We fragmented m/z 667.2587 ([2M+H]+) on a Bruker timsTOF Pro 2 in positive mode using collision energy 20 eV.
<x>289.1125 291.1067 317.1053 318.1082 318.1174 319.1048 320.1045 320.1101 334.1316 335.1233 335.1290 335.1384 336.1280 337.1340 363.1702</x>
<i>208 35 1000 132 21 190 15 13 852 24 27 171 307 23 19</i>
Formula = C17H20ClN3O2
Smiles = NC(=O)C1(NC(=O)Cn2ccc3ccc(Cl)cc32)CCCCC1
